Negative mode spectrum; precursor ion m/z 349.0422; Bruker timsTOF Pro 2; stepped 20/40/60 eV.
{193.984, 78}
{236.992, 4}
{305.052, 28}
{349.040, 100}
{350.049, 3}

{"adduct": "[M-H]-", "formula": "C16H15ClN2O3S", "fragments": "305.052 C15H14ClN2OS-, 236.992 C10H6ClN2OS-, 193.984 C9H5ClNS-", "smiles": "CC1(C(=O)O)CCN(C(=O)c2csc(-c3cccc(Cl)c3)n2)C1"}
